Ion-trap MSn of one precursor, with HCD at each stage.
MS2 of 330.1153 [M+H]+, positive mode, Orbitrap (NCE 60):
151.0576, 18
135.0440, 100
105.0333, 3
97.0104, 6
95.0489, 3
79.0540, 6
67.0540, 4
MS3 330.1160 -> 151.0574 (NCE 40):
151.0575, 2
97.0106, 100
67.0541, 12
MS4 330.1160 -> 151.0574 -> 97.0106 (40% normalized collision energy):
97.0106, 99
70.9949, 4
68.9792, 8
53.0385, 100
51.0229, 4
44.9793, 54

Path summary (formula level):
C18H20NO3S+ -(C9H9NO3)-> C9H11S+ -(C4H6)-> C5H5S+
Q: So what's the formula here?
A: C18H19NO3S
Q: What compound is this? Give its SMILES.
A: O=C(NCc1ccc2c(c1)OCO2)C1(c2cccs2)CCCC1
